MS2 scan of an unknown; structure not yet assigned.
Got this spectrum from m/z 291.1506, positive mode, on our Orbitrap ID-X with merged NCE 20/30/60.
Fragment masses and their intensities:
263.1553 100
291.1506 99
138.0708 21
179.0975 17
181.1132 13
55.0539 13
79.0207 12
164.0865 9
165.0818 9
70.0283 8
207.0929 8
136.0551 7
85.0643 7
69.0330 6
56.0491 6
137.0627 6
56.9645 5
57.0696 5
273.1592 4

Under [M+H-H2O]+, neutral M equals 291.1506 + 17.0033 = 308.1539 Da.
There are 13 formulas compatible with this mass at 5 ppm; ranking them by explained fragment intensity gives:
C16H21FN2O3 +0.9 ppm, 92%
C13H22F2N2O4 -2.8 ppm, 75%
C17H25O3P -0.8 ppm, 69%
C14H26FO4P -4.5 ppm, 66%
C18H25ClO2 -1.4 ppm, 54%
Highest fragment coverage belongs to C16H21FN2O3, which deviates by +0.9 ppm and has RDBE 7.
Explaining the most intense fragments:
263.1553 C15H20FN2O+, loss of carbon monoxide (CO)
181.1132 C10H14FN2+, loss of C6H6O2
179.0975 C10H12FN2+, loss of C6H8O2
138.0708 C8H9FN+, loss of C8H11NO2
55.0539 C4H7+, loss of C12H13FN2O2
Substructure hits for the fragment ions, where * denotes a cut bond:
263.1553 *CC(C)CC(=O)N1CCN(c2ccc(F)cc2)CC1
181.1132 *N1CCN(c2ccc(F)cc2)CC1
179.0975 *N1CCN(c2ccc(F)cc2)CC1
55.0539 *CC(C)C*
Structure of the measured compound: 5-[4-(4-fluorophenyl)piperazin-1-yl]-3-methyl-5-oxopentanoic acid, C16H21FN2O3, CC(CC(=O)O)CC(=O)N1CCN(c2ccc(F)cc2)CC1.
